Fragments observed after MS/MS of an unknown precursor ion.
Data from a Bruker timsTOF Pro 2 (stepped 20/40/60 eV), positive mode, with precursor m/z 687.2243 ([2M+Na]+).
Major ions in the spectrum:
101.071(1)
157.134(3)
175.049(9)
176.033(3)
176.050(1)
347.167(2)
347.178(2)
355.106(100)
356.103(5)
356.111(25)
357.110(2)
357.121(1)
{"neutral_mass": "332.1172", "formula": "C17H17FN2O4", "groups": "carboxylic acid; amide; benzene ring; aryl fluoride", "smiles": "CC(CC(=O)O)(NC(=O)c1cc(C2CC2)on1)c1cccc(F)c1"}
